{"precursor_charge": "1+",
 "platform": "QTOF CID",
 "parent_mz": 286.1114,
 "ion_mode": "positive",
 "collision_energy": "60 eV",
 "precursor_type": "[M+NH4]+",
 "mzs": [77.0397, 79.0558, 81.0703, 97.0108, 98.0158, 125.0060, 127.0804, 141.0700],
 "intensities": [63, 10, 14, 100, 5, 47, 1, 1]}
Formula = C13H16O4S
Smiles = O=C(O)C1(S(=O)(=O)c2ccccc2)CCCCC1
